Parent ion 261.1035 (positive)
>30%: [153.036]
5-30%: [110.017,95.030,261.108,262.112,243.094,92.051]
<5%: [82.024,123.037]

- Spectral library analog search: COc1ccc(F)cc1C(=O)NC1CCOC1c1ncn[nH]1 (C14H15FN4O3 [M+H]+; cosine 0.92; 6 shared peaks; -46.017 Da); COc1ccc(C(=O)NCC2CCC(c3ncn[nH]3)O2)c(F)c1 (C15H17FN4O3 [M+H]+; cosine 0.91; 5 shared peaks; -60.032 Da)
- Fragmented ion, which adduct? [M+H]+
- What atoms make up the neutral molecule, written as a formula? C14H13FN2O2
- SMILES: COc1ccc(C(=O)NCc2ccccn2)c(F)c1
- Which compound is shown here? 2-fluoro-4-methoxy-N-[(pyridin-2-yl)methyl]benzamide
- Which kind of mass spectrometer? Bruker timsTOF Pro 2
- Collision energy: stepped 20/40/60 eV
- CCS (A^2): 151.7
